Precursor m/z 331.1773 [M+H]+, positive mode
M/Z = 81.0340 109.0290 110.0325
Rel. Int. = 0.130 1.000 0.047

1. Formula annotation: C17H22N4O3
2. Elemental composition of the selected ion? C17H23N4O3+
3. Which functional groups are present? amide, methoxy, pyrrolidine, furan
4. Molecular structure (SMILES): COCc1n[nH]c(C2CN(C(=O)c3coc(C)c3)CC2C2CC2)n1
5. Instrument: Bruker timsTOF Pro 2
6. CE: 60 eV
7. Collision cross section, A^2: 180.2
